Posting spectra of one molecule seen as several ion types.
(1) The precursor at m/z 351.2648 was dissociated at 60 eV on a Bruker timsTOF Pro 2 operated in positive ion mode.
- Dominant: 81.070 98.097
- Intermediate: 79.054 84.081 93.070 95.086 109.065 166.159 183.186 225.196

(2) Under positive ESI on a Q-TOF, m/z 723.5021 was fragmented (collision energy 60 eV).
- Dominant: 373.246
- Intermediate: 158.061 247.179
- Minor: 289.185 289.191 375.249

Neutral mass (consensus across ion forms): 350.2575 from 351.2648 as [M+H]+; 350.2564 from 723.5021 as [2M+Na]+
- Which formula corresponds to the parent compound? C20H34N2O3
- Identify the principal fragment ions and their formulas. from the [2M+Na]+ precursor, 373.246 C20H34N2NaO3+; 247.179 C15H23N2O+
- Annotated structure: O=C(CC1(O)CCCC1)N1CCC(C2CCCCCN2C(C)=O)CC1
